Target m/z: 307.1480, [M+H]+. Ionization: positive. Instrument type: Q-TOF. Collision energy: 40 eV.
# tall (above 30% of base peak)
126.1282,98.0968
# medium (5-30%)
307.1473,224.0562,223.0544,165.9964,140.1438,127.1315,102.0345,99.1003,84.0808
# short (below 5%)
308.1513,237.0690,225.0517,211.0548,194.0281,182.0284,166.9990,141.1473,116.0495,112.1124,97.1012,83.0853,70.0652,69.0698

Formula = C16H22N2O2S
Smiles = CC1CCN(CCS(=O)(=O)c2ccc(C#N)cc2)C(C)C1
Name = 4-[2-(2,4-dimethylpiperidin-1-yl)ethanesulfonyl]benzonitrile
